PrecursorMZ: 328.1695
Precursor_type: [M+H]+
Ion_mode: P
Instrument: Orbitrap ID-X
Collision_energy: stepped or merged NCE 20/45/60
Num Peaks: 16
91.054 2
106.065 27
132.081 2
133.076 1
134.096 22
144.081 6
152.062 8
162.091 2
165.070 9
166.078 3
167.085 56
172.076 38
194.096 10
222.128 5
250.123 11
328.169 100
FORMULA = C23H21NO
SMILES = O=C(C(c1ccccc1)c1ccccc1)N1CCCc2ccccc21
